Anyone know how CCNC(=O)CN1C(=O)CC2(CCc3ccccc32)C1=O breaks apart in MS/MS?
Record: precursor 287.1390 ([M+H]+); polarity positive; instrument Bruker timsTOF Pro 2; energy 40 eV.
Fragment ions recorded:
strong (>30%): 129.0708 143.0865 157.0657
medium (5-30%): 127.0550 128.0631 186.0922
weak (<5%): 141.0706
